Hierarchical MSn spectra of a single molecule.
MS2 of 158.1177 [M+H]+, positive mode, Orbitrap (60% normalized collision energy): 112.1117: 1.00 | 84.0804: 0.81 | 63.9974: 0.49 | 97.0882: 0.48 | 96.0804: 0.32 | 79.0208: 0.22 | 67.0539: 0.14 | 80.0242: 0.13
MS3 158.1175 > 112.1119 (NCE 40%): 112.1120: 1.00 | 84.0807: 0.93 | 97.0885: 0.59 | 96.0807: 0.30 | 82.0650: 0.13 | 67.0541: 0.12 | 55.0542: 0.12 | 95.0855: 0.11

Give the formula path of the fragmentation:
C8H16NO2+ -(CH2O2)-> C7H14N+
formula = C8H15NO2
smiles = CC1(C)CCCNC1C(=O)O
